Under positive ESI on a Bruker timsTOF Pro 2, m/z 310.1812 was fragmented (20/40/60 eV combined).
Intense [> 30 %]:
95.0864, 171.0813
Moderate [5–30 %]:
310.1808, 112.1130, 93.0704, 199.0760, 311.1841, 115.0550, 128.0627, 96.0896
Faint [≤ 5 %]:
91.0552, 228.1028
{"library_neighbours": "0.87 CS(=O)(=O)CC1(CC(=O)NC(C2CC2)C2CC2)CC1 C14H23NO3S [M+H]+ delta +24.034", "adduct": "[M+H]+", "formula": "C20H23NO2", "diagnostic_ions": "91.0552 = benzyl/tropylium", "smiles": "O=C(Cc1coc2cc3c(cc12)CCC3)NC(C1CC1)C1CC1"}
